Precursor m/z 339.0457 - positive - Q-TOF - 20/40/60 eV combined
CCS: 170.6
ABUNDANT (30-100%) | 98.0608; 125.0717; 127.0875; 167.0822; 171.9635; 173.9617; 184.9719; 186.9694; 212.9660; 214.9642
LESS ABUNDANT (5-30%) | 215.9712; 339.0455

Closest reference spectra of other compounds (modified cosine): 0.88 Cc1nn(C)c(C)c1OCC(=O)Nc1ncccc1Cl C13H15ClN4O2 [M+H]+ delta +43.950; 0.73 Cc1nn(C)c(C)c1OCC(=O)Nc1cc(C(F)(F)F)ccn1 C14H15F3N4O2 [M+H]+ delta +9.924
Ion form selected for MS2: [M+H]+
Predicted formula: C13H15BrN4O2
What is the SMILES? Cc1nn(C)c(C)c1OCC(=O)Nc1ncccc1Br
